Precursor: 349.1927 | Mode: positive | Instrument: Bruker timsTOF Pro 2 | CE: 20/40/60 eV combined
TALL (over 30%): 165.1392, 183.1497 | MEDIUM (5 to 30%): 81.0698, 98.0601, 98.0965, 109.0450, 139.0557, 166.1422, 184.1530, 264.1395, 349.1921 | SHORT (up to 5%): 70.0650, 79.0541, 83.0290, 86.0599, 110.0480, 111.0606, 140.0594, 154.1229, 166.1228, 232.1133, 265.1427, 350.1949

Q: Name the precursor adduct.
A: [M+H]+
Q: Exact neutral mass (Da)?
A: 348.1849
Q: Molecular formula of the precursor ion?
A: C19H26FN2O3+
Q: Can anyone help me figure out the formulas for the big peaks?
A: 183.1497 C10H19N2O+, 165.1392 C10H17N2+, 139.0557 C8H8FO+, 109.0450 C7H6F+, 98.0965 C6H12N+
Q: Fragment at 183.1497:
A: C10H19N2O+
Q: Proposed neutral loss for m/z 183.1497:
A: C9H7FO2
Q: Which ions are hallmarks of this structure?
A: 109.0450 = fluorobenzyl
Q: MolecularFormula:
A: C19H25FN2O3
Q: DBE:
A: 8
Q: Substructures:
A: amide; lactam; methoxy; benzene ring; piperidine; aryl fluoride
Q: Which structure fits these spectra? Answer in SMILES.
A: COc1ccc(F)cc1CC(=O)N1CCCCC1CN1CCCC1=O
Q: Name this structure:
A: 1-({1-[2-(5-fluoro-2-methoxyphenyl)acetyl]piperidin-2-yl}methyl)pyrrolidin-2-one
